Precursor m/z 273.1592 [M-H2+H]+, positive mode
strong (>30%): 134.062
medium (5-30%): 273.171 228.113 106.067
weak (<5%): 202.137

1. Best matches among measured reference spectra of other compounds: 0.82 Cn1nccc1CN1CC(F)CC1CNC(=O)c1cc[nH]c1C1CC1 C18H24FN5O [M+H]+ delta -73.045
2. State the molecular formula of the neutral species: C16H22N2O2
3. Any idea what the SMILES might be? C1COC2CCCC12CNC(=O)CCc1ccccn1
4. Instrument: Bruker timsTOF Pro 2
5. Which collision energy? 20 eV
6. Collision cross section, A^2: 171.8
